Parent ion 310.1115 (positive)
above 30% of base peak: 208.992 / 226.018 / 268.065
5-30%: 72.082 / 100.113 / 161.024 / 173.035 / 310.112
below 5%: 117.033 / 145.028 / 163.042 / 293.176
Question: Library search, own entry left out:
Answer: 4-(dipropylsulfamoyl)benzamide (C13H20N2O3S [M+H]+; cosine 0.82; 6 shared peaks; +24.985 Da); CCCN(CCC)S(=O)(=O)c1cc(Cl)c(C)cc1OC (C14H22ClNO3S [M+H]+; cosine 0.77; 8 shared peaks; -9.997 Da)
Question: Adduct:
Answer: [M+H]+
Question: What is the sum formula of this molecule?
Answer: C15H19NO4S
Question: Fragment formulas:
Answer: 268.065 C12H14NO4S+, 226.018 C9H8NO4S+, 208.992 C9H5O4S+, 100.113 C6H14N+, 72.082 C4H10N+
Question: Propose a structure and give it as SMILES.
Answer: CCCN(CCC)S(=O)(=O)c1ccc2oc(=O)ccc2c1
Question: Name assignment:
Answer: 2-oxo-N,N-dipropyl-2H-chromene-6-sulfonamide
Question: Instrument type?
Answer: Bruker timsTOF Pro 2
Question: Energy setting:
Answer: 20 eV
Question: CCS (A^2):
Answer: 168.6
